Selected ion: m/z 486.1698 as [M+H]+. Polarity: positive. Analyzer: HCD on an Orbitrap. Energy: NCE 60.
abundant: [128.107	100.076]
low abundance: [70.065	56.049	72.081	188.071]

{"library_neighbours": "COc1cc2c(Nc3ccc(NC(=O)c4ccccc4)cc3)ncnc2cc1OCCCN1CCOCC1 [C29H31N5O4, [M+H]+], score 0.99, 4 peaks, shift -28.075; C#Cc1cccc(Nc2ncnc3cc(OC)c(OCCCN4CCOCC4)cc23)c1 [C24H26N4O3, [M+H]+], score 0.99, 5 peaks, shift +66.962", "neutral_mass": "485.1630", "candidate_formulas": "C17H27N9O4S2 (-0.5 ppm), C24H27N3O6S (+1.0 ppm), C24H25ClFN5O3 (-1.0 ppm), C16H27Cl2F2N9O2 (-1.6 ppm), C22H32NO7PS (-2.4 ppm); 156 CHNOPSFCl formulas within 5 ppm", "formula": "C24H25ClFN5O3", "fragments": "128.107 C7H14NO+; 100.076 C5H10NO+", "rdbe": "14", "class": "Diazanaphthalenes / Benzodiazines", "name": "Canertinib", "smiles": "c1(Cl)cc(Nc2ncnc3cc(OCCCN4CCOCC4)c(NC(=O)C=C)cc23)ccc1F"}
